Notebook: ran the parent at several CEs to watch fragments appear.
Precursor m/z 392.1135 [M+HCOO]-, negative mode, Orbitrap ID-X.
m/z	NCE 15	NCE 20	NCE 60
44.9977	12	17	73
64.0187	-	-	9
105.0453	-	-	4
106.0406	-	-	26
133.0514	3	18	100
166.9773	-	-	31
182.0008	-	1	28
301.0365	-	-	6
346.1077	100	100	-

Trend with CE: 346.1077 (C16H17ClN5O2-) dominant early, 133.0514 (C6H5N4-) dominant late.
Formula	C16H18ClN5O2
Smiles	CCOc1c(Cl)cc(CNc2ccc3nc(C)nn3n2)cc1OC
